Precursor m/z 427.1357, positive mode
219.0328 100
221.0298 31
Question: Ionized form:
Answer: [M+H]+
Question: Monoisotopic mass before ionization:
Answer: 426.1281
Question: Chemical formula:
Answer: C22H23ClN4OS
Question: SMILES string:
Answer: Cc1c(C(=O)Nc2ccc(CN3CCSCC3)cc2)cnn1-c1cccc(Cl)c1
Question: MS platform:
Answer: Bruker timsTOF Pro 2
Question: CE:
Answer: 40 eV
Question: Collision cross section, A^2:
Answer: 222.2
